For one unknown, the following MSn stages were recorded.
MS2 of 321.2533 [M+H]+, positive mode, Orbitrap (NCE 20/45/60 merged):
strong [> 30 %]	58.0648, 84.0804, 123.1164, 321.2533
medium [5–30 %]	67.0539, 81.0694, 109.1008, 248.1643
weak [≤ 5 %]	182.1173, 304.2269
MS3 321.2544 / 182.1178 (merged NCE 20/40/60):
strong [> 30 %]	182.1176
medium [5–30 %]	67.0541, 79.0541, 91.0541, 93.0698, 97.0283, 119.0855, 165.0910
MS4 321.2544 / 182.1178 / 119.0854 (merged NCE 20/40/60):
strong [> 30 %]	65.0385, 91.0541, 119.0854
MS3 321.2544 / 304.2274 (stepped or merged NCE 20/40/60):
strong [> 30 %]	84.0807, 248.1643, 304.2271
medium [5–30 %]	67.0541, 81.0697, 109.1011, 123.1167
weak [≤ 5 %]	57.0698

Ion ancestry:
C19H33N2O2+, minus C9H17N gives C10H16NO2+, minus CH5NO2 gives C9H11+
C19H33N2O2+, minus H3N gives C19H30NO2+
Question: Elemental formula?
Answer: C19H32N2O2
Question: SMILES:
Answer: C1(NC(=O)C2CC3CCCC(C2)C3=O)CC(C)(C)NC(C)(C)C1
